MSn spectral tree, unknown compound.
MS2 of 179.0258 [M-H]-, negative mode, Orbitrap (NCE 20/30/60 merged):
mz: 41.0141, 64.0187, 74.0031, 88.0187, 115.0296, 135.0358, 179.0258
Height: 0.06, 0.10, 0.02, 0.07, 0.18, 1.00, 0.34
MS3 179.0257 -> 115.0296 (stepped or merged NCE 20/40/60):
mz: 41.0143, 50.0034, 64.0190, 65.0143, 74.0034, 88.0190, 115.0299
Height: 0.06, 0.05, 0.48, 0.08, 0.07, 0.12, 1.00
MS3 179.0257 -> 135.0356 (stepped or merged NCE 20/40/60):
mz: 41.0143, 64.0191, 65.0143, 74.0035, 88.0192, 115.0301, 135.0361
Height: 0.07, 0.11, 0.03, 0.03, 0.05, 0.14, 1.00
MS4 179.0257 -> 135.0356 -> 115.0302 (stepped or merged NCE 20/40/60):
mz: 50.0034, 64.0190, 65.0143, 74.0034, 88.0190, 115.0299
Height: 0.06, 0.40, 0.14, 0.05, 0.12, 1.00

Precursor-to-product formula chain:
C8H4FN2O2- -(CHFO2)-> C7H3N2-
C8H4FN2O2- -(CO2)-> C7H4FN2- -(FH)-> C7H3N2-
{"formula": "C8H5FN2O2", "smiles": "O=C(O)c1cc(F)cc2[nH]cnc12"}
